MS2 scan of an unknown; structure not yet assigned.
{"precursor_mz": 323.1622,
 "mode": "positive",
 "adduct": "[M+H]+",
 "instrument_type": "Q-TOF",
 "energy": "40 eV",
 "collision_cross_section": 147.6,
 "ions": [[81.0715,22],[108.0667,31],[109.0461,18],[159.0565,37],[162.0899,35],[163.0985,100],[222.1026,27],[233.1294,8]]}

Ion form [M+H]+; neutral M computed as 323.1622 - 1.0073 = 322.1549.
Mass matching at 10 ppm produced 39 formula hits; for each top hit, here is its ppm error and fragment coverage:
C14H19FN6O2 -1.3 ppm, 90%
C17H18N6O +2.2 ppm, 94%
C12H18F4N6 +6.3 ppm, 87%
C16H22N2O5 +6.4 ppm, 84%
Most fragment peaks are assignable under C17H18N6O, so it is kept (+2.2 ppm, RDBE 12).
Interpreting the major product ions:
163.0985 C8H11N4+, loss of C9H8N2O
159.0565 C9H7N2O+, loss of C8H12N4
108.0667 C6H8N2+, loss of C11H11N4O
Fragment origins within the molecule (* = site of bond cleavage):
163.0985 *N1CCc2nnc(NC)cc2C1
159.0565 *C(=O)c1cn2c(C)cccc2n1
These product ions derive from CNc1cc2c(nn1)CCN(C(=O)c1cn3c(C)cccc3n1)C2, molecular formula C17H18N6O.
